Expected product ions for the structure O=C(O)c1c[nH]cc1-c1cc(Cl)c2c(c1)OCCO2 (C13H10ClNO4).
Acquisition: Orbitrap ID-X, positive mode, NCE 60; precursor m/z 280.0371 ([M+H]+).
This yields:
m=143.0364 i=100 / m=171.0314 i=92 <C10H5NO2+> / m=227.0575 i=32 <C13H9NO3+> / m=206.0002 i=13 <C10H5ClNO2+> / m=189.0419 i=7 <C10H7NO3+> / m=178.0052 i=7 <C9H5ClNO+> / m=145.0522 i=6 / m=199.0264 i=6 <C11H5NO3+> /
m=115.0416 i=6 / m=117.0572 i=5 / m=150.0103 i=5 / m=212.0339 i=4 <C12H6NO3+>
